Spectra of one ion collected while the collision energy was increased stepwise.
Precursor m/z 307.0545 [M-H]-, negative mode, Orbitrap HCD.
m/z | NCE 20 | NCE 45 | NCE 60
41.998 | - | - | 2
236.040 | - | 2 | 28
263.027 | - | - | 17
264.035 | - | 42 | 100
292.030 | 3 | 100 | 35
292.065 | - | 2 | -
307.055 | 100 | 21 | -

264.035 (C15H8N2OS-) becomes the base peak at high energy, while 307.055 (C17H11N2O2S-) holds that role at low energy.
- Determine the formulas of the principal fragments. 292.030 C16H8N2O2S-, 264.035 C15H8N2OS-, 263.027 C15H7N2OS-
- Formula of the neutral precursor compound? C17H12N2O2S
- Which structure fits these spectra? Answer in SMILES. c1ccc(-c2cc(-c3cccs3)c(C#N)c(=O)[nH]2)cc1OC
